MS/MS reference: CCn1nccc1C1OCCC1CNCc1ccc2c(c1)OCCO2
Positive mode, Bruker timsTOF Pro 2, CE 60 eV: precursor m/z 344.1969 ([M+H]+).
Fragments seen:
149.0601,100 C9H9O2+|131.0501,8 C9H7O+|123.0449,47 C7H7O2+|121.0661,18 C8H9O+|105.0341,15 C7H5O+|103.0548,6 C8H7+|93.0704,7 C7H9+|91.0548,8 C7H7+|77.0395,23 C6H5+
Ion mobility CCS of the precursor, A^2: 182.4
